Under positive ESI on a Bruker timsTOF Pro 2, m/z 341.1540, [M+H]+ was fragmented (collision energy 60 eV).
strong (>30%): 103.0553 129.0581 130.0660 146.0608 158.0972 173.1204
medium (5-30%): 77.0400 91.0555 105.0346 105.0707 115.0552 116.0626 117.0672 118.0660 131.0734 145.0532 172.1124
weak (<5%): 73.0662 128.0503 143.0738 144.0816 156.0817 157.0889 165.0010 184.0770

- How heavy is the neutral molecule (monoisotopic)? 340.1457
- So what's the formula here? C16H24N2O4S
- Name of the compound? 2-(2-methoxy-2-methylpropanoyl)-N,N-dimethyl-1,2,3,4-tetrahydroisoquinoline-5-sulfonamide
- Resolved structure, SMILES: COC(C)(C)C(=O)N1CCc2c(cccc2S(=O)(=O)N(C)C)C1
